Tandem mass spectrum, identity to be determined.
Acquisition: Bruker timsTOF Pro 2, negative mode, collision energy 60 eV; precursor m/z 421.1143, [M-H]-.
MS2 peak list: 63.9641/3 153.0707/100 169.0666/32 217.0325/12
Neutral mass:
422.1213
Deduce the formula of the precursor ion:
C22H18FN4O2S-
Note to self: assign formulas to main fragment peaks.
217.0325 C12H9O2S-, 153.0707 C12H9-
What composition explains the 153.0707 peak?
C12H9-
What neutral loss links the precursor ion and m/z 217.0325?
C10H9FN4
Neutral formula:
C22H19FN4O2S
Unsaturation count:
15
Annotated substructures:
aniline nitrogen; sulfonamide; benzene ring; aryl fluoride
Structure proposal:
c1(C)c(NS(=O)(=O)c2cccc(-c3ccccc3)c2)nnn1Cc1cccc(F)c1
